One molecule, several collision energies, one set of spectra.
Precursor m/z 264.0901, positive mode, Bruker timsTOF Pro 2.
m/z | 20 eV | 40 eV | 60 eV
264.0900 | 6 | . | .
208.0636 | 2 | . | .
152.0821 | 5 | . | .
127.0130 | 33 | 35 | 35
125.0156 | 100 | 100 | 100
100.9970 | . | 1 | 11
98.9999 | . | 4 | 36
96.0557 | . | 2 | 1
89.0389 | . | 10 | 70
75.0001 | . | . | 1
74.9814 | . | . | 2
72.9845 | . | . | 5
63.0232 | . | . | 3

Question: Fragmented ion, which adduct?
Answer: [M+H]+
Question: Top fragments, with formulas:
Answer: 125.0156 C7H6Cl+, 89.0389 C7H5+
Question: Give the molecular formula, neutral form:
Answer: C13H14ClN3O
Question: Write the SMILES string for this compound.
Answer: CCC(=O)Nc1cnn(Cc2ccc(Cl)cc2)c1
